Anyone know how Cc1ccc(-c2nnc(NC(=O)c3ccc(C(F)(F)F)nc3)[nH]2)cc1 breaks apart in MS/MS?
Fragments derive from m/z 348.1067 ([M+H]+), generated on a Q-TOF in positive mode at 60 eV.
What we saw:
Large (> 30 %): 146.0215 [C6H3F3N+] | Medium (5–30 %): 77.0386 [C6H5+], 90.0466, 91.0544 [C7H7+], 96.0247, 103.0544, 116.0498, 117.0575, 118.0649, 126.0150 [C6H2F2N+], 130.0653, 131.0603, 174.0168 [C7H3F3NO+], 330.0966 [C16H11F3N5+] | Small (≤ 5 %): 104.0492, 158.0214 [C7H3F3N+]
Ion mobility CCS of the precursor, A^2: 185.0
